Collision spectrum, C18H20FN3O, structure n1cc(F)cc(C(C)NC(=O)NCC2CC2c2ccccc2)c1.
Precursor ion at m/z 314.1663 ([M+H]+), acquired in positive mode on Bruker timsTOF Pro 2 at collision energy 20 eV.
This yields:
124.0565, Intensität 4 [C7H7FN+]
131.0862, Intensität 35
141.0829, Intensität 10 [C7H10FN2+]
148.1127, Intensität 29
167.0622, Intensität 48 [C8H8FN2O+]
314.1671, Intensität 100 [C18H21FN3O+]
CCS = 167.1
